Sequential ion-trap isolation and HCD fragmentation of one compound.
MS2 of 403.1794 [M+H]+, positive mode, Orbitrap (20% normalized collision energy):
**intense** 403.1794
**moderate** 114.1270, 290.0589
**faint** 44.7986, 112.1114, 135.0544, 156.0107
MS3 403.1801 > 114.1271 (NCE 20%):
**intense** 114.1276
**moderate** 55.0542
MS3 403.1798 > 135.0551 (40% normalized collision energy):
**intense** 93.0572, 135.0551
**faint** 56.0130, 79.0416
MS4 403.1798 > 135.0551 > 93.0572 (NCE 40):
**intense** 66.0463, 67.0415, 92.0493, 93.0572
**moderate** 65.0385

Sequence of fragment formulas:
C20H27N4O3S+ -(C13H11N3O3S)-> C7H16N+
C20H27N4O3S+ -(C13H20N2O2S)-> C7H7N2O+ -(CNO)-> C6H7N+
1. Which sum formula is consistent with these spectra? C20H26N4O3S
2. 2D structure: CC1CC(C)CN(S(=O)(=O)c2ccc(NC(=O)NCc3cccnc3)cc2)C1
